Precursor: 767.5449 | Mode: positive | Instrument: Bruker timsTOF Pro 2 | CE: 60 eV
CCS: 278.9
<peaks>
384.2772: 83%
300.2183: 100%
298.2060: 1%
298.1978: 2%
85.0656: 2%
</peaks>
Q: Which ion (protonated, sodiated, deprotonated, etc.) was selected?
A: [2M+H]+
Q: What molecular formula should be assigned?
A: C22H33N5O
Q: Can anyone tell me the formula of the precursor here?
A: C44H67N10O2+
Q: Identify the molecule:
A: 6-methyl-2-{4-[1-(2-methylbutanoyl)piperidin-4-yl]azepan-1-yl}pyrimidine-4-carbonitrile
Q: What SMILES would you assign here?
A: CCC(C)C(=O)N1CCC(C2CCCN(c3nc(C)cc(C#N)n3)CC2)CC1
